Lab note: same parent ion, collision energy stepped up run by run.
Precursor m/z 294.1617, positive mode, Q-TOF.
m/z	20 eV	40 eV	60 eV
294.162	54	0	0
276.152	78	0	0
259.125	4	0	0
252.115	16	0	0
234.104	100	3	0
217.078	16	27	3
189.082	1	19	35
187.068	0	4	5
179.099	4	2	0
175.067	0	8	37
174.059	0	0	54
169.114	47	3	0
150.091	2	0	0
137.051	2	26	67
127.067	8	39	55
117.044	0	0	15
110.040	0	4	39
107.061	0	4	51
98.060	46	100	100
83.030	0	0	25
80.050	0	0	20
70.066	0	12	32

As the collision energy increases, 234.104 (C12H13FN3O+) gives way to 98.060 (C5H8NO+) as the dominant ion.
1. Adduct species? [M+H]+
2. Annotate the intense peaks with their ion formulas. 276.152 C15H19FN3O+, 252.115 C12H15FN3O2+, 234.104 C12H13FN3O+, 217.078 C12H10FN2O+, 189.082 C11H10FN2+, 175.067 C10H8FN2+, 174.059 C10H7FN2+, 169.114 C9H14FN2+
3. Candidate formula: C15H20FN3O2
4. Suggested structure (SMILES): CC(C)Nc1cccc(F)c1NC(=O)C1CCCC(=O)N1
